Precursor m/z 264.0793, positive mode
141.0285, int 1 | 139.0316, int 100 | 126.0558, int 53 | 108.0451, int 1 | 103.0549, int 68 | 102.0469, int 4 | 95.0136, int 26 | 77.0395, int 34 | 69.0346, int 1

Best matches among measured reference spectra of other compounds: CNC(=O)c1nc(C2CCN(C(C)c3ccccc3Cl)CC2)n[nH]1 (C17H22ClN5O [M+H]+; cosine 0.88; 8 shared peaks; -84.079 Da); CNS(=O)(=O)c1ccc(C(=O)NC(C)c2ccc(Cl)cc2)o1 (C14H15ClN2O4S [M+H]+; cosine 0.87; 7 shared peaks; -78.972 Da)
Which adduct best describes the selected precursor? [M+H]+
Formulas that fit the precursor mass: C7H14ClN7S (+0.1 ppm), C14H14ClNO2 (+2.7 ppm), C6H12F3N3O5 (-3.4 ppm), C13H14NO3P (+3.4 ppm); 31 CHNOPSFCl formulas within 10 ppm
Which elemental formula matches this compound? C14H14ClNO2
Report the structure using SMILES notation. c1cc(C(C)N(C)C(=O)c2ccoc2)ccc1Cl
Instrument: Bruker timsTOF Pro 2
CE: stepped 20/40/60 eV
Collision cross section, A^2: 159.5
